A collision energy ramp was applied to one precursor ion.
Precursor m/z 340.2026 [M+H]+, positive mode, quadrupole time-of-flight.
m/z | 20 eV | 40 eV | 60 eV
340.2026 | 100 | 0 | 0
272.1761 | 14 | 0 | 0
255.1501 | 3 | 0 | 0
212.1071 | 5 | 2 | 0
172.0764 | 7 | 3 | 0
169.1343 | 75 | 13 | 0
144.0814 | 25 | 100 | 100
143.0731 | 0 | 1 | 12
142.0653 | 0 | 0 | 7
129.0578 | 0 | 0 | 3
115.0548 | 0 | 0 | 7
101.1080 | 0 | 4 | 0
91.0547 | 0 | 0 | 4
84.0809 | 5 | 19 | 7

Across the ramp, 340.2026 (C20H26N3O2+) is the base peak at the low end and 144.0814 (C10H10N+) at the high end.
Formula: C20H25N3O2
Smiles: Cc1cccc2c(CC(=O)N3CCC(NC(=O)C4CC4)CC3)c[nH]c12
